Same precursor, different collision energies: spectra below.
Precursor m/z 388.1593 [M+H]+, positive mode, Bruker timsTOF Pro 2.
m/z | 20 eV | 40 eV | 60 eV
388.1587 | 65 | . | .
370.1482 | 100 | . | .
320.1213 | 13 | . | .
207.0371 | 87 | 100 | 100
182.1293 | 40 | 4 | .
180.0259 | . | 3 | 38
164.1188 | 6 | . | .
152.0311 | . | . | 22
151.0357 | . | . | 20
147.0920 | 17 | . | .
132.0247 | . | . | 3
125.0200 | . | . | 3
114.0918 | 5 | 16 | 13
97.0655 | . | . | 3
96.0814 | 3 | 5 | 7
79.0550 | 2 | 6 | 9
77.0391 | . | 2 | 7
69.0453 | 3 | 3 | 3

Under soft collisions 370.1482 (C19H18F2N5O+) leads; under hard collisions 207.0371 (C10H5F2N2O+) leads.
Question: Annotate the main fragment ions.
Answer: 370.1482 C19H18F2N5O+; 320.1213 C16H16F2N3O2+; 207.0371 C10H5F2N2O+; 182.1293 C9H16N3O+; 147.0920 C9H11N2+; 114.0918 C6H12NO+
Question: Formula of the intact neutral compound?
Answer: C19H19F2N5O2
Question: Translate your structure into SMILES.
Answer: O=C(NC1CC(Cn2cccn2)CC1O)c1c[nH]nc1-c1c(F)cccc1F
